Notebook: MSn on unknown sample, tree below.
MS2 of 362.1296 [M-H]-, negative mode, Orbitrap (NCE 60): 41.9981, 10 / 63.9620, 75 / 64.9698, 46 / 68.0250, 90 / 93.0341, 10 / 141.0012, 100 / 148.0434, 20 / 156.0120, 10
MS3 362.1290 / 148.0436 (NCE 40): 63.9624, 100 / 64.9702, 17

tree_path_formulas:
C16H20N5O3S-, minus C11H10N4O gives C5H10NO2S-
Formula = C16H21N5O3S
Smiles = O=C(NCCn1cncn1)c1ccccc1S(=O)(=O)N1CCCCC1
